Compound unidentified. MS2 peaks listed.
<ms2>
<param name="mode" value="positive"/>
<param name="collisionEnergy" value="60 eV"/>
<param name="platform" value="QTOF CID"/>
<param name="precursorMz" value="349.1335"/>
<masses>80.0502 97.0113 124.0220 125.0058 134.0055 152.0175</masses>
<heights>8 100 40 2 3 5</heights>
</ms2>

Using [M+H]+, the arithmetic 349.1335 - 1.0073 gives 348.1262 Da for M.
Mass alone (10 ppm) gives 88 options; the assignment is C16H20N4O3S, error +1.8 ppm, RDBE 9.
Taking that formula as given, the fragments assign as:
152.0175 C7H6NOS+, loss of C9H15N3O2
134.0055 C7H4NS+, loss of C9H17N3O3
124.0220 C6H6NS+, loss of C10H15N3O3
80.0502 C5H6N+, loss of C11H15N3O3S
Record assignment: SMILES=CC(C)c1nnc(C2COCCN2C(=O)c2scnc2C2CC2)o1; formula=C16H20N4O3S
